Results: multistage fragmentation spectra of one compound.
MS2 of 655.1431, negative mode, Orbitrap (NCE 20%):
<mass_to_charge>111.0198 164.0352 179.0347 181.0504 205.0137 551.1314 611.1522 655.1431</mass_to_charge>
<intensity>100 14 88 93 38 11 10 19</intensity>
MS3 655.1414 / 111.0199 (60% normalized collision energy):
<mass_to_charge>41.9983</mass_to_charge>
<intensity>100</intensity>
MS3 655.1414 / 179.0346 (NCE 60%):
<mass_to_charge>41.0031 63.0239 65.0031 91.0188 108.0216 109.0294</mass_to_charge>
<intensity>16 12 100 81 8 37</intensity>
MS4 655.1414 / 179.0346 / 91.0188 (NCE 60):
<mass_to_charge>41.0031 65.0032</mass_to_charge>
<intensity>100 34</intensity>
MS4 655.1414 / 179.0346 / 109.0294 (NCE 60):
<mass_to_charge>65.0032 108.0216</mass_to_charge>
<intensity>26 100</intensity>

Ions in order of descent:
C30H27N2O15-, minus C26H24O13 gives C4H3N2O2-
C30H27N2O15-, minus C21H20N2O11 gives C9H7O4-, minus C3H4O3 gives C6H3O-
C30H27N2O15-, minus C21H20N2O11 gives C9H7O4-, minus C3H2O2 gives C6H5O2-
Precursor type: [M-H]-. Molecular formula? C30H28N2O15. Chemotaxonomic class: Nucleosides, nucleotides, and analogues / Pyrimidine nucleosides. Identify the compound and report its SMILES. C=C(Oc1cc(C(=O)OCC2OC(n3ccc(=O)[nH]c3=O)C(OC(C)=O)C2OC(=O)c2c(C)cc(O)cc2OC)ccc1O)C(=O)O.
